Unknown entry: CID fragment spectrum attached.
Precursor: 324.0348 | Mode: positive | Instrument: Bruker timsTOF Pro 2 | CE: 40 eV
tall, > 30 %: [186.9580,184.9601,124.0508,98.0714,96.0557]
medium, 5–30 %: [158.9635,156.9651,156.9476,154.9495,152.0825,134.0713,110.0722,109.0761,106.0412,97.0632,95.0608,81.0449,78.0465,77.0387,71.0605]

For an [M+H]+ ion, the uncharged species has mass 324.0348 - 1.0073 = 323.0275 Da.
Allowing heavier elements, C13H14BrN3O2 fits at +1.8 ppm (RDBE 8).
Peak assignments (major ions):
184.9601 C7H6BrO+, loss of C6H9N3O
154.9495 C6H4Br+, loss of C7H11N3O2
152.0825 C7H10N3O+, loss of C6H5BrO
124.0508 C5H6N3O+, loss of C8H9BrO
98.0714 C4H8N3+, loss of C9H7BrO2
96.0557 C4H6N3+, loss of C9H9BrO2
81.0449 C4H5N2+, loss of C9H10BrNO2
Annotated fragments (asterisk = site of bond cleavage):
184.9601 *COc1ccc(Br)cc1
154.9495 *c1ccc(Br)cc1
152.0825 *CCC(=O)Nc1cnn(C)c1
124.0508 *C(=O)Nc1cnn(C)c1
Top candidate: 3-(4-bromophenoxy)-N-(1-methyl-1H-pyrazol-4-yl)propanamide, C13H14BrN3O2, SMILES Cn1cc(NC(=O)CCOc2ccc(Br)cc2)cn1
